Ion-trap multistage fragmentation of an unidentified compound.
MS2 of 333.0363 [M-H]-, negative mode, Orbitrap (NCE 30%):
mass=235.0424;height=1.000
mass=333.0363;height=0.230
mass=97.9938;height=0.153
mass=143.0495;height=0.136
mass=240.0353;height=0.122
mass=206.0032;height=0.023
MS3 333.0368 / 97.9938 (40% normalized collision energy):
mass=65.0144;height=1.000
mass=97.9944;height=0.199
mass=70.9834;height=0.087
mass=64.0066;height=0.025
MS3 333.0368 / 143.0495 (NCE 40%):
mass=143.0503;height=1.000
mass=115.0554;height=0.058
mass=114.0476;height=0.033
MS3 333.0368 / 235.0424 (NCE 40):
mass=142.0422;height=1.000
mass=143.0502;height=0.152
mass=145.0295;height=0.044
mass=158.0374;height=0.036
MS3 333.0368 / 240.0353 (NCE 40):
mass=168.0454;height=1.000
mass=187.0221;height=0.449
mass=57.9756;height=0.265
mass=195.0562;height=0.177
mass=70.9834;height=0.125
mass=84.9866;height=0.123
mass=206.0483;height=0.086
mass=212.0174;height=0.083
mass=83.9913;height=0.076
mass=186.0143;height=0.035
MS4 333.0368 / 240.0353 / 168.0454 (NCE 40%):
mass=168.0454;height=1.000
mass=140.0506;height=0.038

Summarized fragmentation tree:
C15H13N2O3S2-, minus C12H11O3S gives C3H2N2S-
C15H13N2O3S2-, minus C3H2N2S gives C12H11O3S-
1. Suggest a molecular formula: C15H14N2O3S2
2. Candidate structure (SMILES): CCOc1ccc(S(=O)(=O)Nc2nccs2)c2ccccc12
3. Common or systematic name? 4-ethoxy-N-(1,3-thiazol-2-yl)-1-naphthalenesulfonamide
